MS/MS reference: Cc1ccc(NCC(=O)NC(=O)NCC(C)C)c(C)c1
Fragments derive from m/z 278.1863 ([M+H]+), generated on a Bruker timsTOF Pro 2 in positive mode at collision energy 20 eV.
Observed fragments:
74.0964:11 101.0345:2 134.0969:100 157.0975:20 179.1186:4 205.0977:53
